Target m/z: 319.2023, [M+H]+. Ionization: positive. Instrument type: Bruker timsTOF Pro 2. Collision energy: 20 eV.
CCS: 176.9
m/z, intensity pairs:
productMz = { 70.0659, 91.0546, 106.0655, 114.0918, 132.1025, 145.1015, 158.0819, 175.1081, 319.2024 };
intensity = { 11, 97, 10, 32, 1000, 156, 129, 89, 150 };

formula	C18H26N2O3
smiles	C=CCCC(NC(=O)N1CC(C)OC(CO)C1)c1ccccc1
